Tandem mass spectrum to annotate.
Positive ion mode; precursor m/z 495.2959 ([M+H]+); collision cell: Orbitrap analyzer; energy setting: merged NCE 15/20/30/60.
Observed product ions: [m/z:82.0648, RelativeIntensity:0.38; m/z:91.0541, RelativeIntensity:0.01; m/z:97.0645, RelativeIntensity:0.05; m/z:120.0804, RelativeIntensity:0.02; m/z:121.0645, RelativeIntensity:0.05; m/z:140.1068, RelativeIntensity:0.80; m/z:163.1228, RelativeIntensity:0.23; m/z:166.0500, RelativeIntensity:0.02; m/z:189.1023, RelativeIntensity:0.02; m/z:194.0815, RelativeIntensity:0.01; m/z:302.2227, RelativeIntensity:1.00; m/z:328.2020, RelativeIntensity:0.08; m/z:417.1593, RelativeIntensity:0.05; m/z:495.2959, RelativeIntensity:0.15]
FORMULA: C28H38N4O4
SMILES: CCOC(=O)c1c(C)[nH]c(C(=O)N2CCC(C(C)C(=O)N3CCN(c4ccccc4)CC3)CC2)c1C
